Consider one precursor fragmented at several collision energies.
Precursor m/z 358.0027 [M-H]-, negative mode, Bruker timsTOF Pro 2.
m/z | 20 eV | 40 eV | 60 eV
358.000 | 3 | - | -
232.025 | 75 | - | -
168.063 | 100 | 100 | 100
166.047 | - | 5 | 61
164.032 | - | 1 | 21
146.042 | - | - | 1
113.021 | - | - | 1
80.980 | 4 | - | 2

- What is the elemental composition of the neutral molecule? C14H11F2NO4S2
- In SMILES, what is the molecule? c12cc(F)cc(F)c1CCCN2S(=O)(=O)c1cc(C(=O)O)cs1
